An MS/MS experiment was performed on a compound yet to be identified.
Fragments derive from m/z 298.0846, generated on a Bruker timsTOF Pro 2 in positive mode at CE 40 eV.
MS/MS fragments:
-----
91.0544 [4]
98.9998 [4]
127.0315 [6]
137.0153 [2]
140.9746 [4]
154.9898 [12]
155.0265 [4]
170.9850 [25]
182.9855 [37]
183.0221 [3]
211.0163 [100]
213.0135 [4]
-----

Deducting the [M+H]+ adduct from the precursor gives 298.0846 - 1.0073 = 297.0773 Da.
Mass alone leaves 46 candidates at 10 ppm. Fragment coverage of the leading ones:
C14H16ClNO4 +1.8 ppm, 98%
C13H16NO5P +2.4 ppm, 98%
C11H18F2NO2PS +3.1 ppm, 100%
Tie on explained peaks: C14H16ClNO4 vs C11H18F2NO2PS. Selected C14H16ClNO4 at +1.8 ppm, RDBE 7.
Formulas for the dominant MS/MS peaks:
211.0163 C10H8ClO3+, loss of C4H9NO
182.9855 C8H4ClO3+, loss of C6H13NO
170.9850 C7H4ClO3+, loss of C7H13NO
154.9898 C7H4ClO2+, loss of C7H13NO2
127.0315 C7H8Cl+, loss of C7H9NO4
Substructure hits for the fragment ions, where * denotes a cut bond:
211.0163 *C(=O)c1cc(Cl)c2c(c1)OCCCO2
Record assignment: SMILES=O=C(c1cc(Cl)c2c(c1)OCCCO2)N1CCC1CO; formula=C14H16ClNO4
